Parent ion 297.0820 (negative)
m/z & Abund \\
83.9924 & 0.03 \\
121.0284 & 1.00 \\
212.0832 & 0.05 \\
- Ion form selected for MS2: [M-H]-
- Formula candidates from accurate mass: C15H14N4OS (+1.5 ppm), C14H16ClFN2O2 (+2.8 ppm), C12H18N4OS2 (-9.8 ppm); 45 CHNOPSFCl formulas within 10 ppm
- Suggest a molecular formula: C15H14N4OS
- Functional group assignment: amide, benzene ring, pyrazole, thiazole
- Assigned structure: O=C(Nc1cc(CCc2ccccc2)n[nH]1)c1cscn1
- Best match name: N-[3-(2-phenylethyl)-1H-pyrazol-5-yl]-1,3-thiazole-4-carboxamide
- Instrument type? Bruker timsTOF Pro 2
- Which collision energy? 60 eV
- Collision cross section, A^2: 178.2
